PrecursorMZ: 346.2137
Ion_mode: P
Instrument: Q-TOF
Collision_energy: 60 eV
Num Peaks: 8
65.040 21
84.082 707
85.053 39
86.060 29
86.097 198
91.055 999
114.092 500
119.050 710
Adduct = [M+H]+
Formula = C19H27N3O3
Smiles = O=C(c1ccc(C)cc1)N1CCN(C(=O)C2CN(CC)CCO2)CC1
